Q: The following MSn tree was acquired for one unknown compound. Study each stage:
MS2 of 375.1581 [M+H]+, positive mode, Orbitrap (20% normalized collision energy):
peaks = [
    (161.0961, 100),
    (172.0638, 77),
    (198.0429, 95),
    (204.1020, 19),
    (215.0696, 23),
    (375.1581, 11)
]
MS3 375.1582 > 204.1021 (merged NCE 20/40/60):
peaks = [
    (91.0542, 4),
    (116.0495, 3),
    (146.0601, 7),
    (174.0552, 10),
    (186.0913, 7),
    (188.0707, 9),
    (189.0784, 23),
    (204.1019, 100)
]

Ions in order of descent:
C19H24ClN4O2+ -(C7H10ClN3)-> C12H14NO2+
1. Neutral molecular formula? C19H23ClN4O2
2. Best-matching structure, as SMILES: COc1ccccc1C1(CNC(=O)N2CCC(n3cc(Cl)cn3)C2)CC1
